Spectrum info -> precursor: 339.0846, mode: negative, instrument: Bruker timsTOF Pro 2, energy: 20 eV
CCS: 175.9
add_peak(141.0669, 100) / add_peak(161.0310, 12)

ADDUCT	[M+Cl]-
NEUTRAL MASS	304.1147
FORMULA	C12H15F3N4O2
FRAGMENTS	141.0669 C6H9N2O2-
SMILES	CC(C)(CNC(=O)Nc1cc(C(F)(F)F)ccn1)C(N)=O
NAME	2,2-dimethyl-3-({[4-(trifluoromethyl)pyridin-2-yl]carbamoyl}amino)propanamide
